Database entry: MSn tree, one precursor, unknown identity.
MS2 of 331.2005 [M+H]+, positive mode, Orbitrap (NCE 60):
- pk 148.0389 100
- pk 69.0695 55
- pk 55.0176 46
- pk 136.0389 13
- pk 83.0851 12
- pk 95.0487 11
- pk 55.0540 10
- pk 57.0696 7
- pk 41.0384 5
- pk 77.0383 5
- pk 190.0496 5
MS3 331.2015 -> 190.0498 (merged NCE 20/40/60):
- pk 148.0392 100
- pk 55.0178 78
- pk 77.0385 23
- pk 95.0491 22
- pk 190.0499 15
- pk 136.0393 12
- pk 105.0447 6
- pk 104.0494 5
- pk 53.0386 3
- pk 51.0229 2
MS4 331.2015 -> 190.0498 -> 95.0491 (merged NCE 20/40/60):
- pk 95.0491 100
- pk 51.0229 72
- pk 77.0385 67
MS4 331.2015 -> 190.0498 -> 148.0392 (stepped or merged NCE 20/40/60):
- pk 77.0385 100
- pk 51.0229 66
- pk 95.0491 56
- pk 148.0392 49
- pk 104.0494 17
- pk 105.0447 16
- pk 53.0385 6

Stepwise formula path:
C19H27N2O3+ -(C9H19N)-> C10H8NO3+ -(C4HNO2)-> C6H7O+
C19H27N2O3+ -(C9H19N)-> C10H8NO3+ -(C2H2O)-> C8H6NO2+
{"formula": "C19H26N2O3", "class": "Organoheterocyclic compounds > Benzoxazoles > Benzoxazolones", "smiles": "CC1(C)CC(C)CC(NC(=O)CCn2c(=O)oc3ccccc32)C1"}
